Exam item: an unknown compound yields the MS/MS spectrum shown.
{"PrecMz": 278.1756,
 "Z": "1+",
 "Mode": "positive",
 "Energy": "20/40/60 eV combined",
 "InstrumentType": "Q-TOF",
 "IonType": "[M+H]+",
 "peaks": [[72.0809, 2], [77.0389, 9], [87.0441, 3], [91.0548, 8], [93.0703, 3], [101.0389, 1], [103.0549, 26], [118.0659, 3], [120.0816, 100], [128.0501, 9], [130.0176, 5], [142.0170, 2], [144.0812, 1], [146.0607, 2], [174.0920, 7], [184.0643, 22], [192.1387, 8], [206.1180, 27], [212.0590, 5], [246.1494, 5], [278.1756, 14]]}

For [M+H]+ the neutral molecule weighs 278.1756 - 1.0073 = 277.1683.
Exam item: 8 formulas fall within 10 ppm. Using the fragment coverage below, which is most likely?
C9H23N7OS -0.6 ppm, 18%
C16H23NO3 +1.9 ppm, 82%
C10H24N5O2P +5.6 ppm, 24%
C14H20FN5 -7.0 ppm, 72%
C9H20FN7O2 +7.5 ppm, 24%
Fragment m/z 206.1180 (C12H16NO2+) is derivable from C16H23NO3 only; C14H20FN5 lacks the atoms for it.
The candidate C16H23NO3 wins on explained fragment intensity; error +1.9 ppm, RDBE 6.
Candidate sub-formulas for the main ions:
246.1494 C15H20NO2+, loss of methanol (CH4O)
206.1180 C12H16NO2+, loss of C4H8O
192.1387 C12H18NO+, loss of C4H6O2
174.0920 C11H12NO+, loss of C5H12O2
128.0501 C9H6N+, loss of C7H18O3
120.0816 C8H10N+, loss of C8H14O3
103.0549 C8H7+, loss of C8H17NO3
91.0548 C7H7+, loss of C9H17NO3; benzyl/tropylium
77.0389 C6H5+, loss of C10H19NO3; phenyl
The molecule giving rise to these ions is COCCC(=O)N1CC(c2ccccc2)OCC1(C)C (C16H23NO3).
